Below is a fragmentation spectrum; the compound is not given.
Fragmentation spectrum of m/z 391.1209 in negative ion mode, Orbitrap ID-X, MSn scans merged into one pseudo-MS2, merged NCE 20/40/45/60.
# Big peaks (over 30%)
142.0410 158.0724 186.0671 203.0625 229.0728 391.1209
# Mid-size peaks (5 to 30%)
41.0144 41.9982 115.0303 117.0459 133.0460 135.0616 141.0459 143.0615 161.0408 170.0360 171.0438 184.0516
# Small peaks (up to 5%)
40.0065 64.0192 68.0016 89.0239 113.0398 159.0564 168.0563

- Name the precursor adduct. [M-H]-
- What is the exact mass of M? 392.1285
- Precursor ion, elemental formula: C21H16FN4O3-
- Peak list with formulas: 229.0728 C11H9N4O2-; 203.0625 C11H8FN2O-; 186.0671 C10H8N3O-; 158.0724 C9H8N3-; 143.0615 C9H7N2-; 135.0616 C9H8F-; 133.0460 C9H6F-; 115.0303 C7H3N2-
- Which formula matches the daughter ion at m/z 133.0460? C9H6F-
- Interpret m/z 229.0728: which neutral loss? C10H7FO
- Which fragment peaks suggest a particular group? 41.9982 = cyanate
- Deduce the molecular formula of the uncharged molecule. C21H17FN4O3
- Degree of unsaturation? 15
- What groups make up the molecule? imide; urea; benzene ring; aryl fluoride
- Report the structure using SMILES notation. N1C(=O)NC(=O)C1(C)c1cccc(-c2noc(C3CC3c3ccc(F)cc3)n2)c1
